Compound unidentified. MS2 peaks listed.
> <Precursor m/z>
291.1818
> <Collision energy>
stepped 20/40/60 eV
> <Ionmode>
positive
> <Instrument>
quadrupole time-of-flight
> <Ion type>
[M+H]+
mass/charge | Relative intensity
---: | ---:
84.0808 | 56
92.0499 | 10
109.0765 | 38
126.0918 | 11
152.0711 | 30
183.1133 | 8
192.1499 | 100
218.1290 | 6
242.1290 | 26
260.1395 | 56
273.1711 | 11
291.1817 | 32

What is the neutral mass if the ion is [M+H]+? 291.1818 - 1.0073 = 290.1745 Da.
We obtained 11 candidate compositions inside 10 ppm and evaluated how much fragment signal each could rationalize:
C15H22N4O2 +0.9 ppm, 81%
C8H22N10S -1.5 ppm, 40%
C8H19FN10O +6.2 ppm, 59%
C13H21F3N4 +9.3 ppm, 58%
Formula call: C15H22N4O2 | +0.9 ppm | RDBE 7
Interpreting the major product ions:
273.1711 C15H21N4O+, loss of water (H2O)
260.1395 C14H18N3O2+, loss of methylamine (CH5N)
242.1290 C14H16N3O+, loss of CH7NO
192.1499 C11H18N3+, loss of C4H5NO2
152.0711 C8H10NO2+, loss of C7H13N3
109.0765 C6H9N2+, loss of C9H14N2O2
84.0808 C5H10N+, loss of C10H13N3O2
Compound: O=C(CC(=O)NC)N1CCCC1CNc1cccc(C)n1; Formula: C15H22N4O2
